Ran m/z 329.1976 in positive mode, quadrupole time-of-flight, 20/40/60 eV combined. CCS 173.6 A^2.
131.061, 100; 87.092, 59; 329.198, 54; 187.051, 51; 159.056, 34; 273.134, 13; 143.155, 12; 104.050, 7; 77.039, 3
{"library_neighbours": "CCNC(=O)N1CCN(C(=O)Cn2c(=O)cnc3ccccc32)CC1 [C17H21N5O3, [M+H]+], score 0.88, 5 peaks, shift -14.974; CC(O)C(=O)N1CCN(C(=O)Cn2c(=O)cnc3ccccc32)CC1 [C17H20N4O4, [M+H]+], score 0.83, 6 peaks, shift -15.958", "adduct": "[M+H]+", "neutral_mass": "328.1899", "candidate_formulas": "C10H26ClFN8O (+0.3 ppm), C18H24N4O2 (+1.2 ppm), C18H32OS2 (+2.6 ppm), C11H29N4O5P (+8.4 ppm); 31 CHNOPSFCl formulas within 10 ppm", "formula": "C18H24N4O2", "fragments": "273.134 C14H17N4O2+, 187.051 C10H7N2O2+, 159.056 C9H7N2O+, 143.155 C8H19N2+, 131.061 C8H7N2+, 87.092 C4H11N2+", "diagnostic_ions": "77.039 = phenyl", "smiles": "CC(C)(C)N1CCN(C(=O)Cn2c(=O)cnc3ccccc32)CC1"}
